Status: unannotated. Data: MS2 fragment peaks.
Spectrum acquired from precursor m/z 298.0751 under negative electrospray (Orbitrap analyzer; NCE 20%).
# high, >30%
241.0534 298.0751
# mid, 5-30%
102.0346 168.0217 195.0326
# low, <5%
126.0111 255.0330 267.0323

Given [M-H]-, one obtains M = 298.0751 + 1.0073 = 299.0824 Da.
16 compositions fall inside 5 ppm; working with C16H14ClN3O (-0.5 ppm; RDBE 11).
Which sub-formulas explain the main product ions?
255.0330 C14H8ClN2O-, loss of C2H5N
241.0534 C14H10ClN2-, loss of C2H3NO
195.0326 C9H8ClN2O-, loss of C7H5N
168.0217 C8H7ClNO-, loss of C8H6N2
102.0346 C7H4N-, loss of C9H9ClN2O
Substructures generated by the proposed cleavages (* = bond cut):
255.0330 *NC(=O)c1cc(Cl)ccc1NCc1ccc(*)cc1
241.0534 *c1cc(Cl)ccc1NCc1ccc(C#N)cc1
195.0326 *CNc1ccc(Cl)cc1C(=O)NC
168.0217 *c1ccc(Cl)cc1C(=O)NC
This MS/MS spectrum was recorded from CNC(=O)c1cc(Cl)ccc1NCc1ccc(C#N)cc1, which has the formula C16H14ClN3O.
